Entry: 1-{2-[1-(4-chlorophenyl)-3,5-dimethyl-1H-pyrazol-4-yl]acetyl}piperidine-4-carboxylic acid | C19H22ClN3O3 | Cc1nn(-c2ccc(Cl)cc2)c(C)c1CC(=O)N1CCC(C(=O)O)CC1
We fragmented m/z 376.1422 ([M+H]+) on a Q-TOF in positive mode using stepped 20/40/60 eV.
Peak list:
peakList <- data.frame(mzs = c(130.0869, 143.0736, 152.0267, 178.0427, 183.0926, 219.0692, 247.0638, 376.1440),
  intensities = c(2, 6, 2, 10, 3, 71, 5, 100))
CCS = 197.6
